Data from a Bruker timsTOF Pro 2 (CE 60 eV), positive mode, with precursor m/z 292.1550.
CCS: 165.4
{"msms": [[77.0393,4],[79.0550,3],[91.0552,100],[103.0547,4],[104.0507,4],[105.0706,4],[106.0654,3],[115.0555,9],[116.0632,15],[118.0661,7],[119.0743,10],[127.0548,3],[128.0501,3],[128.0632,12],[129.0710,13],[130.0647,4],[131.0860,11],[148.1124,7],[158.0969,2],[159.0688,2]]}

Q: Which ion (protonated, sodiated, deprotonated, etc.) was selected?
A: [M+H]+
Q: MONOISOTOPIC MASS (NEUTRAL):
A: 291.1471
Q: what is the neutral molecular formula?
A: C16H21NO4
Q: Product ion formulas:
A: 129.0710 C10H9+; 116.0632 C9H8+; 91.0552 C7H7+
Q: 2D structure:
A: CCC(CNC(=O)C1CC(O)C1)(C(=O)O)c1ccccc1
